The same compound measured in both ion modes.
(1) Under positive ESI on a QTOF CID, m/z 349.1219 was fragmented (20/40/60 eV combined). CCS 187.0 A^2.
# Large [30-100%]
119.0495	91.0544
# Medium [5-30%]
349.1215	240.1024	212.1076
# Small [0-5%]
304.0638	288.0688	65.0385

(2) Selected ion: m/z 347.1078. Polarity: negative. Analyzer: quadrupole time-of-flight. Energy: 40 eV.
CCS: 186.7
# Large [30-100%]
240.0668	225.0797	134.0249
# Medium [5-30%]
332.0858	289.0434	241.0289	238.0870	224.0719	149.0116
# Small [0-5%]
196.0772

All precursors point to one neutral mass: 348.1146 from 349.1219 as [M+H]+; 348.1151 from 347.1078 as [M-H]-.
Formula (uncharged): C17H20N2O4S. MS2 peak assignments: from the [M-H]- precursor, 332.0858 C16H16N2O4S-, 241.0289 C9H9N2O4S-, 238.0870 C15H12NO2-, 225.0797 C14H11NO2-, 224.0719 C14H10NO2-. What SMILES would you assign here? COc1ccc(NC(=O)c2cccc(C)c2)cc1S(=O)(=O)N(C)C.
